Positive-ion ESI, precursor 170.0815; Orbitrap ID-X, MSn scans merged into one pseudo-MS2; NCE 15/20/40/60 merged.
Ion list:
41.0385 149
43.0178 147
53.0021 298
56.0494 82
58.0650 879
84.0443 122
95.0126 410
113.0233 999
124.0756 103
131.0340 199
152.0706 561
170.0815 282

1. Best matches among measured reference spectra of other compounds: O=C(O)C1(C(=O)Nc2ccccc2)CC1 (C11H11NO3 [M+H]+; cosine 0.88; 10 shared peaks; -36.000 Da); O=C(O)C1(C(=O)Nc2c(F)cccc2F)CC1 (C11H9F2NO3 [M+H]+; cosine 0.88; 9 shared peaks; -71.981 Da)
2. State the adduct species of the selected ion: [M+H]+
3. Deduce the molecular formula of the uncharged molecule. C8H11NO3
4. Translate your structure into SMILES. O=C(O)C1(C(=O)NC2CC2)CC1
5. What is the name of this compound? 1-(cyclopropylcarbamoyl)cyclopropane-1-carboxylic acid
